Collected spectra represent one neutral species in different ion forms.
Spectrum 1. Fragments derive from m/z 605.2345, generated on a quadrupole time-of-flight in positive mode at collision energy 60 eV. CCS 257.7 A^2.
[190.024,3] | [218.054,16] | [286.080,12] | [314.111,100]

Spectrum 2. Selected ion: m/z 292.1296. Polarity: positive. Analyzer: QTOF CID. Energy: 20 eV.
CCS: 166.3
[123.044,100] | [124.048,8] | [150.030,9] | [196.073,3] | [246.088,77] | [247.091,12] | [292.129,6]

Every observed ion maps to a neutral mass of 291.1226 from 605.2345 as [2M+Na]+; 291.1223 from 292.1296 as [M+H]+.
1. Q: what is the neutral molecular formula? C14H17N3O4
2. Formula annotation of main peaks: from the [2M+Na]+ precursor, 314.111 C14H17N3NaO4+; 286.080 C12H13N3NaO4+; 218.054 C8H9N3NaO3+
3. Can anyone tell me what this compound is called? ethyl 3-(3,5-dimethylfuran-2-amido)-1-methyl-1H-pyrazole-4-carboxylate
4. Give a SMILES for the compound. CCOC(=O)c1cn(C)nc1NC(=O)c1oc(C)cc1C
